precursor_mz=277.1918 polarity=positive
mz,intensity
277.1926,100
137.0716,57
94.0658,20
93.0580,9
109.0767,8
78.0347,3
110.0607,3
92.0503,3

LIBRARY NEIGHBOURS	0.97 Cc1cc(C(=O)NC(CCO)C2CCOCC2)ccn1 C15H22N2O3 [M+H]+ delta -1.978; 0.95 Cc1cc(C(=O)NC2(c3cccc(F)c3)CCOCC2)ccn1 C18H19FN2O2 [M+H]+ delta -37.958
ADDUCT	[M+H]+
NEUTRAL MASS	276.1838
FORMULA	C16H24N2O2
FRAGMENTS	137.0716 C7H9N2O+, 109.0767 C6H9N2+, 94.0658 C6H8N+, 93.0580 C6H7N+, 78.0347 C5H4N+
SMILES	Cc1cc(C(=O)NC(CCO)C2CCCCC2)ccn1
INSTRUMENT	Bruker timsTOF Pro 2
COLLISION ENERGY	stepped 20/40/60 eV
CCS	176.6
